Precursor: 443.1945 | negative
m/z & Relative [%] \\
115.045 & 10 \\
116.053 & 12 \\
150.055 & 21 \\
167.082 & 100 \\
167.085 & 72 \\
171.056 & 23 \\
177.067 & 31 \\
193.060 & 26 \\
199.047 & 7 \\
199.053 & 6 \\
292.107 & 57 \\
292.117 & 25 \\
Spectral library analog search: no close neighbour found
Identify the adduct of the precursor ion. [M+HCOO]-
Q: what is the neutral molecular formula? C21H26N4O4
From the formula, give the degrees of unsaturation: 11
Contained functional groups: amide; benzene ring; indole; piperidine; morpholine
Candidate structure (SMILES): O=C(NCC(=O)N1CCCCC1C(=O)N1CCOCC1)c1cc2ccccc2[nH]1
Instrument: Bruker timsTOF Pro 2
Collision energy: 60 eV
CCS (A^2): 203.4
